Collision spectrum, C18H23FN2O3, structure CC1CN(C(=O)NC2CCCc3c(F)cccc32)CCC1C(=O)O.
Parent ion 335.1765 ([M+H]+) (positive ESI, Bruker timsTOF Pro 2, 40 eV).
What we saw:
81.070 (int. 30)
98.097 (int. 267)
109.045 (int. 167)
124.076 (int. 88)
126.092 (int. 245)
129.070 (int. 25)
134.053 (int. 28)
142.087 (int. 55)
144.102 (int. 159)
147.061 (int. 29)
149.077 (int. 999)
170.082 (int. 87)
